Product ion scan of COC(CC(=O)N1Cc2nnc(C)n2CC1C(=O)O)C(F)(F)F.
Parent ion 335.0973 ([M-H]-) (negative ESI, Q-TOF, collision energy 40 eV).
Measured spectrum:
78.0349: 0.18;
93.0215: 0.08;
95.0121: 0.15;
104.0142: 0.13;
108.0448: 0.08;
122.0248: 0.20;
124.0207: 1.00;
137.0830: 0.33;
144.0264: 0.48;
156.0473: 0.09;
164.0334: 0.46;
176.0522: 0.13
Collision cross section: 169.7
